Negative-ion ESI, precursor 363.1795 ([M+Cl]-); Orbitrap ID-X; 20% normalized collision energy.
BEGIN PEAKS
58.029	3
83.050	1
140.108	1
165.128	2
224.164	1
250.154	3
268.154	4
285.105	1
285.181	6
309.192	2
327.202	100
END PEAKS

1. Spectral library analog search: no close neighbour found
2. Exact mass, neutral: 328.2111
3. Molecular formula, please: C15H28N4O4
4. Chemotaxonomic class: Carboxylic acids and derivatives / Amino acids, peptides, and analogues
5. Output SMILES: CCC(CC)C(NC(C)=O)C1C(N=C(N)N)CC(C(=O)O)C1O
6. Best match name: Peramivir
